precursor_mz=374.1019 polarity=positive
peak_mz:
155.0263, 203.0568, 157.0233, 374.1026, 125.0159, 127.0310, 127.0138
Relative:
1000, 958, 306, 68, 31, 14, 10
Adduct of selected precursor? [M+H]+. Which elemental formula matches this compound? C17H16ClN5O3. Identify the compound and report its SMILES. COc1ccc(Cl)cc1CNC(=O)c1cnn(-c2ccc(=O)[nH]n2)c1C. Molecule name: N-[(5-chloro-2-methoxyphenyl)methyl]-5-methyl-1-(6-oxo-1,6-dihydropyridazin-3-yl)-1H-pyrazole-4-carboxamide. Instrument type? Bruker timsTOF Pro 2. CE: 20 eV. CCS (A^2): 193.5.
